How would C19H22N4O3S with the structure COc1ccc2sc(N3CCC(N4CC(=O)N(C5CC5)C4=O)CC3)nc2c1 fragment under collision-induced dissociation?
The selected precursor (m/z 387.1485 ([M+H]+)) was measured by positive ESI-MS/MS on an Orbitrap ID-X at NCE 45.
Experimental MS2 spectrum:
{179.0816, 6};
{193.0430, 100};
{207.1129, 4};
{219.0588, 15};
{247.0901, 50};
{387.1483, 21}
